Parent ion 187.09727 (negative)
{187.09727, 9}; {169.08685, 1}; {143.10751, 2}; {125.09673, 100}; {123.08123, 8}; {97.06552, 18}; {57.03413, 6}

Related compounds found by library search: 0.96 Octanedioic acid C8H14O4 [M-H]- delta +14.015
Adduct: [M-H]-
Formula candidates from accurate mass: C9H16O4 (-1.7 ppm)
Which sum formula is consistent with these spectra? C9H16O4
Determine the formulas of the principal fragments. 125.09673 C8H13O-, 123.08123 C8H11O-, 97.06552 C6H9O-, 57.03413 C3H5O-
Double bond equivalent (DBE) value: 2
Output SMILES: O=C(O)CCCCCCCC(=O)O
Identify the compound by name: azelaic acid
Instrument: Orbitrap ID-X
Which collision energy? NCE 30
